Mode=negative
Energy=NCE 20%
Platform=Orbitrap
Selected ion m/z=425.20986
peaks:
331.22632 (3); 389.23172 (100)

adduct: [M+Cl]-
neutral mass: 390.2406
candidate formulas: C23H34O5 (-0.4 ppm), C19H30F4N4 (-0.5 ppm), C13H32F2N6O5 (+0.6 ppm), C24H38S2 (-2.7 ppm); 18 CHNOPSFCl formulas within 5 ppm
formula: C23H34O5
class: Benzene and substituted derivatives / Phenoxyacetic acid derivatives
smiles: CCCCCC(O)CCC1C(O)CC2Cc3c(cccc3OCC(=O)O)CC21
name: Treprostinil
